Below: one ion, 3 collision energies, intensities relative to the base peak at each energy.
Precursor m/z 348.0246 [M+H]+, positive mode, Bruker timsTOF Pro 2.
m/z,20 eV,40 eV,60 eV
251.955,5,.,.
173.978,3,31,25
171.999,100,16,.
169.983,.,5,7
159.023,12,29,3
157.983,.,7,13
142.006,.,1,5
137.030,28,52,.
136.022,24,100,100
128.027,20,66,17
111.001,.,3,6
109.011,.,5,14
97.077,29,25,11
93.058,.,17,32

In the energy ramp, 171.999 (C7H7ClNS+) starts as the base peak and 136.022 (C7H6NS+) ends as it.
1. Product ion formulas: 173.978 C6H5ClNOS+, 171.999 C7H7ClNS+, 159.023 C5H7N2O2S+, 157.983 C6H5ClNS+, 137.030 C7H7NS+, 136.022 C7H6NS+, 128.027 C6H7ClN+, 109.011 C6H5S+
2. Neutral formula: C12H14ClN3O3S2
3. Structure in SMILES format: CCn1cc(S(=O)(=O)Nc2cccc(Cl)c2S(C)=O)cn1
